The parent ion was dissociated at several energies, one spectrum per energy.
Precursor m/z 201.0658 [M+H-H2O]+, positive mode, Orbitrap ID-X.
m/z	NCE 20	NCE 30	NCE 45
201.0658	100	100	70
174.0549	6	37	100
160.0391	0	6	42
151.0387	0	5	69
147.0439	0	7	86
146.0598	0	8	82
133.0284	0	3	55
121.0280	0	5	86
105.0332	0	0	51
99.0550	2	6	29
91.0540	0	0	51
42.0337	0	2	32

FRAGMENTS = 121.0280 C7H5O2+; 105.0332 C7H5O+; 99.0550 C4H7N2O+
FORMULA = C11H10N2O3
SMILES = c1(C(=O)O)ccccc1Oc1cnn(C)c1
